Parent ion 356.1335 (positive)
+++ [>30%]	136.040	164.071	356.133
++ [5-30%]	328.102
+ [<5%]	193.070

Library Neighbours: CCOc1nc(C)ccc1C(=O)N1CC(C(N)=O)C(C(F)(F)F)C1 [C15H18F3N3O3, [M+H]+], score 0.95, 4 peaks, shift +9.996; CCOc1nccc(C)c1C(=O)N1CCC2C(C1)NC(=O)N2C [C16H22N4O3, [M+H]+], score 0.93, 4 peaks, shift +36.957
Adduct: [M+H]+
Neutral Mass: 355.1256
Candidate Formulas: C10H19F6N5S (-0.9 ppm), C15H16F3N5O2 (+1.7 ppm), C17H23ClFN3S (-6.5 ppm), C12H25N3O5S2 (+7.5 ppm), C15H28Cl2NO2P (+7.8 ppm); 75 CHNOPSFCl formulas within 10 ppm
Formula: C15H16F3N5O2
Precursor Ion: C15H17F3N5O2+
Smiles: CCOc1nc(C)ccc1C(=O)N1CCn2c(nnc2C(F)(F)F)C1
Instrument: Bruker timsTOF Pro 2
Collision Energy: 20 eV
Ccs: 176.2
